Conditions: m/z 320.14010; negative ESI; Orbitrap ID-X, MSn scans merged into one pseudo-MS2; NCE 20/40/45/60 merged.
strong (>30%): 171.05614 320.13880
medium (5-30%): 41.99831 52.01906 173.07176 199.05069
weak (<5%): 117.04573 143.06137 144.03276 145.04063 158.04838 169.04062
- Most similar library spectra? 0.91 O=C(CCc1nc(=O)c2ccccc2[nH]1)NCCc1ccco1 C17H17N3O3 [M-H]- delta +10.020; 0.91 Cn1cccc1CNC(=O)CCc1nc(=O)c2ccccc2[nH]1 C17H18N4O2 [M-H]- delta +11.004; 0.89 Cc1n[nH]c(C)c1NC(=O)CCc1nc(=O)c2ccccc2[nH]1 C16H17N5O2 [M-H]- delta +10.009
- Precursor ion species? [M-H]-
- Monoisotopic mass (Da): 321.1477
- Formula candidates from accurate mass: C16H23ClF3N (+0.8 ppm), C19H19N3O2 (-1.1 ppm), C13H25Cl2N5 (-4.1 ppm), C16H20FN3O3 (-4.6 ppm); 17 CHNOPSFCl formulas within 5 ppm
- What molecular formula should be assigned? C19H19N3O2
- Major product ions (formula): 199.05069 C11H7N2O2-, 173.07176 C10H9N2O-, 171.05614 C10H7N2O-, 52.01906 C3H2N-, 41.99831 CNO-
- Degree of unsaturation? 12
- Top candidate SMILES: CC(NC(=O)CCc1nc2ccccc2c(=O)[nH]1)c1ccccc1
